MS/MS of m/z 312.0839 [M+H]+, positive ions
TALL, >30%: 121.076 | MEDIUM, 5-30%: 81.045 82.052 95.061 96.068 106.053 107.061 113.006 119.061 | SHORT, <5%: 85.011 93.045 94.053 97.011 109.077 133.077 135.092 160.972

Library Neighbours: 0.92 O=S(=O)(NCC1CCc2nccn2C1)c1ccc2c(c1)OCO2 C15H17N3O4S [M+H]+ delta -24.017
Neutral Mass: 311.0762
Formula: C13H17N3O2S2
Fragments: 121.076 C7H9N2+, 119.061 C7H7N2+, 107.061 C6H7N2+, 106.053 C6H6N2+, 96.068 C5H8N2+, 95.061 C5H7N2+, 82.052 C4H6N2+, 81.045 C4H5N2+
Smiles: c1(S(=O)(=O)NCC2CCc3nccn3C2)ccc(C)s1
Instrument: Bruker timsTOF Pro 2
Collision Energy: 60 eV
Ccs: 167.8
